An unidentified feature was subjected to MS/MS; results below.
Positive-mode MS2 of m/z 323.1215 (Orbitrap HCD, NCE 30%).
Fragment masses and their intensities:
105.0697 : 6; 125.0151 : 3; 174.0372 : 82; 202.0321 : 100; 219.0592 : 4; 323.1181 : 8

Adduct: [M+H]+
Formula: C19H18N2OS
Smiles: Cn1cc(SCC(=O)N2CCc3ccccc32)c2ccccc21
